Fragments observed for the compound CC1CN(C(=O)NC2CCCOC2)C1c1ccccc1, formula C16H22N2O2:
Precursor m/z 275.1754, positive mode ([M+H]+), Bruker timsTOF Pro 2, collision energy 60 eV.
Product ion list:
91.055:100 C7H7+
65.039:9 C5H5+
67.055:7 C5H7+
85.065:4 C5H9O+
77.039:3 C6H5+
82.066:2 C5H8N+
81.058:2 C5H7N+
